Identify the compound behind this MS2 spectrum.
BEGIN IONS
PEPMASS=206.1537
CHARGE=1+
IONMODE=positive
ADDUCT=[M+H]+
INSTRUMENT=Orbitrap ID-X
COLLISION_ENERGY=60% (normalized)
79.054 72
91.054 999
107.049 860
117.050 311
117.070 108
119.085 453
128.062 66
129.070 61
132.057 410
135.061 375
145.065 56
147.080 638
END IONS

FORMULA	C13H19NO
SMILES	CCCNC1CCc2c(O)cccc2C1
